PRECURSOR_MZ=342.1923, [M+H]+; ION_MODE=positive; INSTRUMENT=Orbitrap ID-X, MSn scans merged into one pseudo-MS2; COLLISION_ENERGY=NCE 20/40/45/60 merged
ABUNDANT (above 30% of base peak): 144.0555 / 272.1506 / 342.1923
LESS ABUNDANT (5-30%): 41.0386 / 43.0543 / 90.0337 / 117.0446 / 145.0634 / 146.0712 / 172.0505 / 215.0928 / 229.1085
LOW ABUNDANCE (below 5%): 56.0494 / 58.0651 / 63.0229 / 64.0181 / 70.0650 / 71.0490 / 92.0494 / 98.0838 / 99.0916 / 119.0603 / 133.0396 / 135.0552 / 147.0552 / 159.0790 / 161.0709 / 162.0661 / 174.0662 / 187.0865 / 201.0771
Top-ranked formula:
C18H23N5O2
Predicted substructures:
amide, pyridine, imidazole
Structural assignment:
C1CN(C(=O)c2ccnc(-n3ccnc3)c2)CCN(C(=O)C(C)C)C1
